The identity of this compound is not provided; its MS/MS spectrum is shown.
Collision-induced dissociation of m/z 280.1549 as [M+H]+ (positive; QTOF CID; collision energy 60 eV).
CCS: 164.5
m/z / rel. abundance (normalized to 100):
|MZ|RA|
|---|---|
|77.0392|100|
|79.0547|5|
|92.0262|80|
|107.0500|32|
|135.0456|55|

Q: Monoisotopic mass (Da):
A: 279.1471
Q: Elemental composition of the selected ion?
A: C15H22NO4+
Q: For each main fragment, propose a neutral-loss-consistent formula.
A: 135.0456 C8H7O2+; 92.0262 C6H4O+; 77.0392 C6H5+
Q: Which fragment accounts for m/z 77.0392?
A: C6H5+
Q: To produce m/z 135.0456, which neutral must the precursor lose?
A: C7H15NO2
Q: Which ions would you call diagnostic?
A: 135.0456 = methylenedioxybenzyl or methoxybenzoyl; 77.0392 = phenyl
Q: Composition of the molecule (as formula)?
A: C15H21NO4
Q: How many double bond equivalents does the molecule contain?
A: 6
Q: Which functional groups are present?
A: carboxylic acid; amide; methoxy; benzene ring
Q: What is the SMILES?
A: COc1ccc(C(=O)N(CC(=O)O)CC(C)(C)C)cc1
